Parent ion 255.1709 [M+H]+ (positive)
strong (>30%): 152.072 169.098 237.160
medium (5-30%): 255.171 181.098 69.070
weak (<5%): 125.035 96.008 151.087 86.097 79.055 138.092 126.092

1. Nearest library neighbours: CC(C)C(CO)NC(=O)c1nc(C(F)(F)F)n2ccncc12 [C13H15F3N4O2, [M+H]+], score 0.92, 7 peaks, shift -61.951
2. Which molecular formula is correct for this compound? C13H22N2O3
3. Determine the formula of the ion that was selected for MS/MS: C13H23N2O3+
4. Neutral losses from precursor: H2O (water) to 237.160
5. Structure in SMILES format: CC(C)(CO)CNC(=O)c1cc(C(C)(C)C)on1
6. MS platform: Bruker timsTOF Pro 2
7. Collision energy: 20/40/60 eV combined
8. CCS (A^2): 165.1
